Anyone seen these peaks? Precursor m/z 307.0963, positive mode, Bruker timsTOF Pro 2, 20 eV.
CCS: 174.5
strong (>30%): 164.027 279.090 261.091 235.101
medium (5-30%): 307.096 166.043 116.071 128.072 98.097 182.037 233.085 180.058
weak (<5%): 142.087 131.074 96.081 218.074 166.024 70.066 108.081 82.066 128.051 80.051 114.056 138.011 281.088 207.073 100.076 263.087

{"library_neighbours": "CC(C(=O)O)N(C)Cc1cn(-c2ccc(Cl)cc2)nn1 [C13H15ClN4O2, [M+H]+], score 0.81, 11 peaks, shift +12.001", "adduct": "[M+H]+", "formula": "C14H15ClN4O2", "fragments": "261.091 C13H14ClN4+, 128.072 C6H10NO2+, 116.071 C5H10NO2+", "smiles": "O=C(O)C1CCCN1Cc1cn(-c2ccc(Cl)cc2)nn1"}
